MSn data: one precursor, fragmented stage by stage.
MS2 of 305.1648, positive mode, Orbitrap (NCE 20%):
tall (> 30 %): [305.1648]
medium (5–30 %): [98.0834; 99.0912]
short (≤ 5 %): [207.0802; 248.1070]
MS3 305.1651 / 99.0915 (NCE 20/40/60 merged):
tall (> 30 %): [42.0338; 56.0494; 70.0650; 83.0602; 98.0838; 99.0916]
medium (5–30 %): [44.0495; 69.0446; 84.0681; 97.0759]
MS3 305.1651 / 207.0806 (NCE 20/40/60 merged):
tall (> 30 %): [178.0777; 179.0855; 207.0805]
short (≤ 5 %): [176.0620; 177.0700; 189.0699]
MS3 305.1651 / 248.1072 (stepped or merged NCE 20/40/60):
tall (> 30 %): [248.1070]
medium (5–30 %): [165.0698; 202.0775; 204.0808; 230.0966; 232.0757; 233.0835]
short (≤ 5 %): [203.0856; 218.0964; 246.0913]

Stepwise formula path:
C20H21N2O+, minus C15H10O gives C5H11N2+
C20H21N2O+, minus C5H10N2 gives C15H11O+
C20H21N2O+, minus C3H7N gives C17H14NO+
{"adduct": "[M+H]+", "formula": "C20H20N2O", "smiles": "CN1CCN(c2cc3ccccc3c(=O)c3ccccc23)CC1"}
